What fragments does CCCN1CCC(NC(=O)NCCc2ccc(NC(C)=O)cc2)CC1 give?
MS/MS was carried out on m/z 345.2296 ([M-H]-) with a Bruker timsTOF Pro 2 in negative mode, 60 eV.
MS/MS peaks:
118.066	26
132.045	12
132.058	3
135.092	30
147.069	100
160.078	6
177.102	16
CCS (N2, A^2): 184.1
